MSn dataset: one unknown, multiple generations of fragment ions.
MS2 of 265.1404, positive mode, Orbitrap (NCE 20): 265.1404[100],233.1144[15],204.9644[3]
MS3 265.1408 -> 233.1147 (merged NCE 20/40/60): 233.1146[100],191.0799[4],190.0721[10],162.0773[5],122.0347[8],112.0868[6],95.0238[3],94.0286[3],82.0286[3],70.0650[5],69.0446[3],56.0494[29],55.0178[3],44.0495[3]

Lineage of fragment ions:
C11H17N6O2+ -(CH4O)-> C10H13N6O+
{"adduct": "[M+H]+", "formula": "C11H16N6O2", "smiles": "COCc1cc(=O)n2[nH]c(N3CCNCC3)nc2n1"}
